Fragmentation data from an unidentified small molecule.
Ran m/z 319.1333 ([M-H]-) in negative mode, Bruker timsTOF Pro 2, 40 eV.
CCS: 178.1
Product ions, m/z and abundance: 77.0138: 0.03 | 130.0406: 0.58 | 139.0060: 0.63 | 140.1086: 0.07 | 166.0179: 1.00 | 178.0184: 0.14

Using [M-H]-, the arithmetic 319.1333 + 1.0073 gives 320.1406 Da for M.
48 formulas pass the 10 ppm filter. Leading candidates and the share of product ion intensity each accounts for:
C16H21ClN4O +0.6 ppm, 100%
C15H21N4O2P +1.1 ppm, 100%
C14H17FN6O2 +2.7 ppm, 100%
C17H16N6O +6.3 ppm, 100%
Candidates C16H21ClN4O and C17H16N6O share identical fragment coverage; final call C16H21ClN4O (+0.6 ppm, RDBE 8).
MS2 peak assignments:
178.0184 C8H5ClN3-, loss of C8H15NO
166.0179 C7H5ClN3-, loss of C9H15NO
140.1086 C8H14NO-, loss of C8H6ClN3
130.0406 C7H4N3-, loss of C9H16ClNO
Product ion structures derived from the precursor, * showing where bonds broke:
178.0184 *CCc1cnc2c(Cl)cnn2c1
166.0179 *Cc1cnc2c(Cl)cnn2c1
140.1086 *NC(=O)C(C)(C)C1CCC1
130.0406 *Cc1cnc2c(*)cnn2c1
What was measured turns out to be CC(C)(C(=O)NCCc1cnc2c(Cl)cnn2c1)C1CCC1, i.e. C16H21ClN4O.
